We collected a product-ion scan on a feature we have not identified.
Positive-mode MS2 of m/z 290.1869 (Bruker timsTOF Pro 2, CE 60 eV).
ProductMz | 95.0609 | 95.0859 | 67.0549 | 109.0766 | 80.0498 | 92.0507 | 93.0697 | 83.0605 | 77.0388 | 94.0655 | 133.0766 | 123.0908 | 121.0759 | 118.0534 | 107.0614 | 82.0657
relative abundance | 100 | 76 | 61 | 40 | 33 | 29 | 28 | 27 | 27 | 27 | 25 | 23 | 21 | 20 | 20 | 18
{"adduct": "[M+H]+", "neutral_mass": "289.1790", "precursor_ion": "C16H24N3O2+", "fragments": "109.0766 C6H9N2+, 95.0859 C7H11+, 95.0609 C5H7N2+, 93.0697 C7H9+, 92.0507 C6H6N+, 83.0605 C4H7N2+, 80.0498 C5H6N+, 67.0549 C5H7+", "formula": "C16H23N3O2", "rdbe": "7", "groups": "amide; pyrazole", "smiles": "Cn1cc(C2OCCC2NC(=O)CC2=CCCCC2)cn1"}
